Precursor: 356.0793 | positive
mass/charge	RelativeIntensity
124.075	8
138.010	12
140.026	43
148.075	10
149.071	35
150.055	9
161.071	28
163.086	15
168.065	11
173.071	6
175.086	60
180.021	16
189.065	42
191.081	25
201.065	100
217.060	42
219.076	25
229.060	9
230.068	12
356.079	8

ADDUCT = [M+H]+
NEUTRAL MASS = 355.0724
FORMULA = C18H14ClN3O3
GROUPS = lactam, benzene ring, pyridine, furan, aryl chloride
SMILES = Cc1cc(C)c2c3c(oc2n1)C(=O)N(c1cccc(Cl)c1)CC(=O)N3
INSTRUMENT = Orbitrap ID-X
COLLISION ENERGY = 45% (normalized)
